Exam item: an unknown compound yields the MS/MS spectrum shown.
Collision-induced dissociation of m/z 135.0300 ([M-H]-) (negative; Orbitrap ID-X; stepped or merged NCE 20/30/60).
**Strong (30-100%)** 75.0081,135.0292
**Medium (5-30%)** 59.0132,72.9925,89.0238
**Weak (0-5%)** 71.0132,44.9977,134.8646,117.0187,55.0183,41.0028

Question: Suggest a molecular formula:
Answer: C4H8O5
Question: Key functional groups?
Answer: carboxylic acid; alcohol
Question: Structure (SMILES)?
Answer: O=C(O)C(O)C(O)CO
Question: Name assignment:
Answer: L-threonic acid
